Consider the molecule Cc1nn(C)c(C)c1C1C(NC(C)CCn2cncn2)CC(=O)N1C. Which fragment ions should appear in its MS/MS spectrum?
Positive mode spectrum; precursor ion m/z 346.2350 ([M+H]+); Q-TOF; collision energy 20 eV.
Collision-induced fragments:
Big peaks [30-100%] | 206.1296 [C11H16N3O+] / 236.1510 [C11H18N5O+] / 315.1932 [C16H23N6O+]
Mid-size peaks [5-30%] | 124.0887 [C6H10N3+] / 167.1172 [C9H15N2O+] / 246.1602 [C14H20N3O+] / 346.2337 [C17H28N7O+]
Small peaks [0-5%] | 111.0928 [C6H11N2+] / 277.2021 [C15H25N4O+]
